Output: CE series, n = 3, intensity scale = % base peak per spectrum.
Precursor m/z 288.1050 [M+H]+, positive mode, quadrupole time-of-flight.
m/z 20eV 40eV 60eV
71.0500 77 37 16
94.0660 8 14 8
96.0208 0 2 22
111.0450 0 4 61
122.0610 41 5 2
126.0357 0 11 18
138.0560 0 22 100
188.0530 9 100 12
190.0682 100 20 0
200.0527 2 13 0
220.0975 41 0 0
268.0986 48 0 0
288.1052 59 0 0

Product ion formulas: 268.0986 C13H15FNO4+, 200.0527 C9H8F2NO2+, 190.0682 C8H10F2NO2+, 188.0530 C8H8F2NO2+, 96.0208 C5H4O2+, 71.0500 C4H7O+
Identify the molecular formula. C13H15F2NO4
Resolved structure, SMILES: O1CCCC1C(=O)Nc1ccc(OC)c(OC(F)F)c1
